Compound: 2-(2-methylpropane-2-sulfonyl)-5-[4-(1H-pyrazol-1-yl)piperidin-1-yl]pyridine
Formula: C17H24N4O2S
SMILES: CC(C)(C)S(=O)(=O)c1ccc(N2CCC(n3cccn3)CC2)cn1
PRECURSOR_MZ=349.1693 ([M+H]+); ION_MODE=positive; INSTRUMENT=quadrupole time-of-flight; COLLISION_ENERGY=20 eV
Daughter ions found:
mz[275.097]=100 <C13H15N4OS+>
mz[349.170]=37 <C17H25N4O2S+>
mz[293.107]=32 <C13H17N4O2S+>
mz[229.145]=20 <C13H17N4+>
mz[277.094]=6
mz[295.105]=2
CCS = 185.1
